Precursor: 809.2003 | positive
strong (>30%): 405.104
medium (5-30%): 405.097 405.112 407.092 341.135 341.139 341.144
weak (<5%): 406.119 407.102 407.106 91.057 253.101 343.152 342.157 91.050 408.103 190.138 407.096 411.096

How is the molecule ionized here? [2M+H]+
Calc. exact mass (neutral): 404.0977
Which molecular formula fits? C18H20N4O3S2
Propose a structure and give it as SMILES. O=c1[nH]c(CN2CCN(S(=O)(=O)Cc3ccccc3)CC2)nc2ccsc12
MS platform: Bruker timsTOF Pro 2
CE: 40 eV
Collision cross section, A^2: 260.4
